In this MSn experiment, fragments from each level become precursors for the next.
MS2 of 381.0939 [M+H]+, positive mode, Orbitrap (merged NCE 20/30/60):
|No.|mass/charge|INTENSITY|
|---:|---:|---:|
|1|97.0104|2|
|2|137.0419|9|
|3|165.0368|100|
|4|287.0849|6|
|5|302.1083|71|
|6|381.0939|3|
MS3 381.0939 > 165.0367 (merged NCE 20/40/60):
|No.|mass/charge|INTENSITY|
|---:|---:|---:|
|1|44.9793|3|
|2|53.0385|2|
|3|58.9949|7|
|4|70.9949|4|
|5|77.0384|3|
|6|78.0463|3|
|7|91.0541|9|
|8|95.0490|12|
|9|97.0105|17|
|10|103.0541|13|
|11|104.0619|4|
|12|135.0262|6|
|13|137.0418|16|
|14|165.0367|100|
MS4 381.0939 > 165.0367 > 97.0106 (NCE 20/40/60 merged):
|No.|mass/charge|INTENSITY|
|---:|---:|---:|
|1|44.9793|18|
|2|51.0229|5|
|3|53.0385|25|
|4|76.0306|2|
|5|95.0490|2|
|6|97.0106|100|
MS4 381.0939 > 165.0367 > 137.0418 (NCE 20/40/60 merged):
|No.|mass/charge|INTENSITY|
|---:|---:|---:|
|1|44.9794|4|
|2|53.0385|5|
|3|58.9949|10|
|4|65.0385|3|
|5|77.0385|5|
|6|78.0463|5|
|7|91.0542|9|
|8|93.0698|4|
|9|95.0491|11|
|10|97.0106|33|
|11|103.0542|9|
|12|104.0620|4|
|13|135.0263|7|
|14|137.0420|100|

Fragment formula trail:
C17H21N2O4S2+ -(C8H12N2O3S)-> C9H9OS+ -(C4H4O)-> C5H5S+
C17H21N2O4S2+ -(C8H12N2O3S)-> C9H9OS+ -(CO)-> C8H9S+
1. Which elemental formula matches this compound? C17H20N2O4S2
2. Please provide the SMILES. COc1ccc(NC(=O)c2csc3c2CCCC3)cc1NS(C)(=O)=O
